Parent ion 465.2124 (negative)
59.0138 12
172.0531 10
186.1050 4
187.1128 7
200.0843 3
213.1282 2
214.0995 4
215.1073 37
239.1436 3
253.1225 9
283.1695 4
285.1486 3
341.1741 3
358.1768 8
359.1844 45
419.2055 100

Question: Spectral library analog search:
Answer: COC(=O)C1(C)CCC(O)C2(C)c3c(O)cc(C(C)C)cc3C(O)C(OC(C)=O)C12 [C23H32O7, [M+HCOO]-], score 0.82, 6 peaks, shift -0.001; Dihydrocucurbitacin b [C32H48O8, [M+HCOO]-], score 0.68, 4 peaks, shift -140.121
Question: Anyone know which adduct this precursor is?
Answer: [M+HCOO]-
Question: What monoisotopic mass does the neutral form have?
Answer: 420.2148
Question: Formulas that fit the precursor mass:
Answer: C24H31ClF2N2 (-0.4 ppm), C23H32O7 (-1.4 ppm), C16H32N6O5S (-3.1 ppm); 55 CHNOPSFCl formulas within 5 ppm
Question: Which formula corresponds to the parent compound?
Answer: C23H32O7
Question: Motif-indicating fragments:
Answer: 59.0138 = acetate or sugar cross-ring ion
Question: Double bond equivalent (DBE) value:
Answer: 8
Question: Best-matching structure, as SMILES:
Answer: COC(=O)C1(C)CCC(O)C2(C)c3cc(O)c(C(C)C)cc3C(O)C(OC(C)=O)C12
Question: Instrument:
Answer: Orbitrap ID-X
Question: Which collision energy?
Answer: merged NCE 15/20/60
